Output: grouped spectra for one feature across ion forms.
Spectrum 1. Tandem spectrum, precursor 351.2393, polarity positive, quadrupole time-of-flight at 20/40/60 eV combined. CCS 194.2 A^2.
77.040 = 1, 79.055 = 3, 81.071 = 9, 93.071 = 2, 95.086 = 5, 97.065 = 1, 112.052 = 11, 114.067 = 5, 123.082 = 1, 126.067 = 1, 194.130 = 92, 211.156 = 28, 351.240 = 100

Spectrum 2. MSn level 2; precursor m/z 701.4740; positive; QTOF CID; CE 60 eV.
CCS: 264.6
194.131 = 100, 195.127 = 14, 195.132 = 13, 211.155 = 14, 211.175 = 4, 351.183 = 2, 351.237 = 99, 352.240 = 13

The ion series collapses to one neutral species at 350.2320 from 351.2393 as [M+H]+, 350.2334 from 701.4740 as [2M+H]+.
1. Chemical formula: C18H30N4O3
2. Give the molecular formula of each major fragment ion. from the [2M+H]+ precursor, 351.237 C18H31N4O3+, 211.155 C10H19N4O+
3. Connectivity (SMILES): Cn1c(CC2CCCCC2NC(=O)CCC2CCOCC2)n[nH]c1=O
4. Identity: N-[(1R,2R)-2-[(4-methyl-5-oxo-4,5-dihydro-1H-1,2,4-triazol-3-yl)methyl]cyclohexyl]-3-(oxan-4-yl)propanamide
